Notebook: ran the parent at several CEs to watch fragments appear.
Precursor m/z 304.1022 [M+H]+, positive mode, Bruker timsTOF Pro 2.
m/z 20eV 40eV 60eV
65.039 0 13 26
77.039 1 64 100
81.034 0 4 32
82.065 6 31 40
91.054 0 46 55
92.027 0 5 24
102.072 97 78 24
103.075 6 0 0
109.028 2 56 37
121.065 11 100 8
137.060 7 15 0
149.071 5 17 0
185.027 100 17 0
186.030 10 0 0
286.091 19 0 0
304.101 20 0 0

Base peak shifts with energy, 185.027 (C8H9O3S+) first, then 77.039 (C6H5+) at the top of the ramp.
Q: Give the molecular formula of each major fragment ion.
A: 286.091 C13H17FNO3S+; 185.027 C8H9O3S+; 121.065 C8H9O+; 102.072 C5H9FN+; 91.054 C7H7+; 82.065 C5H8N+; 81.034 C5H5O+; 77.039 C6H5+
Q: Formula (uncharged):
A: C13H18FNO4S
Q: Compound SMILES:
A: CCOc1ccc(S(=O)(=O)N2CC(F)CC2CO)cc1
